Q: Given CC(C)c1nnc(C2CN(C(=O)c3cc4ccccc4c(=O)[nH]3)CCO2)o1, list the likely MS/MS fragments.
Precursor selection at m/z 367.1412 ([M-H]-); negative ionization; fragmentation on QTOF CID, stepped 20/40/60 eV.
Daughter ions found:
#Ion m/z;Int. [%];Annotation
111.057;38;C5H7N2O-
144.046;100;C9H6NO-
153.067;35;C7H9N2O2-
188.035;31;
209.072;13;C13H9N2O-
213.068;62;C12H9N2O2-
255.078;11;C14H11N2O3-
367.141;87;C19H19N4O4-
CCS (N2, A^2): 185.8
